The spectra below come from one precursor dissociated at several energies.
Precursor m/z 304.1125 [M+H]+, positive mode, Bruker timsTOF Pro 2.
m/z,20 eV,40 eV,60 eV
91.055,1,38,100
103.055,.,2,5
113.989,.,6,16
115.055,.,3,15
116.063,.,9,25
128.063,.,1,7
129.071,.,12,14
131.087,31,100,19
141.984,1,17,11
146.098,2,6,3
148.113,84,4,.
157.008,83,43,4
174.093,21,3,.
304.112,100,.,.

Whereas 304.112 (C15H18N3O2S+) is the most intense fragment under gentle conditions, 91.055 (C7H7+) prevails under harsh ones.
Question: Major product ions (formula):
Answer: 174.093 C11H12NO+, 157.008 C5H5N2O2S+, 148.113 C10H14N+, 141.984 C4H2N2O2S+, 131.087 C10H11+, 129.071 C10H9+, 116.063 C9H8+, 115.055 C9H7+
Question: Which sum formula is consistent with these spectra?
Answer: C15H17N3O2S
Question: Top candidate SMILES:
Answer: COc1cnc(NC(=O)N2CCC(c3ccccc3)C2)s1
Question: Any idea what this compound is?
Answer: N-(5-methoxy-1,3-thiazol-2-yl)-3-phenylpyrrolidine-1-carboxamide
